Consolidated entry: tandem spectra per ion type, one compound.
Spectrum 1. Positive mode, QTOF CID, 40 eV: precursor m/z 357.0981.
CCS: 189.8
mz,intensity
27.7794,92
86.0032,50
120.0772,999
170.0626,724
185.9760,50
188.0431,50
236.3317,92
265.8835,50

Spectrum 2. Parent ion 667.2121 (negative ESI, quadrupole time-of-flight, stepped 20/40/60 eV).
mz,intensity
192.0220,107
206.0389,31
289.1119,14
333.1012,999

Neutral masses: 334.1089 from 357.0981 as [M+Na]+, 334.1097 from 667.2121 as [2M-H]-.
1. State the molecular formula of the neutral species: C17H19ClN2O3
2. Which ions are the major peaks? from the [M+Na]+ precursor, 185.9760 C10HClNO+; 120.0772 C6H11NNa+
3. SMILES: Cc1nc(CN2CCCCC2C(=O)O)oc1-c1ccc(Cl)cc1
4. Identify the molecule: 1-{[5-(4-chlorophenyl)-4-methyl-1,3-oxazol-2-yl]methyl}piperidine-2-carboxylic acid
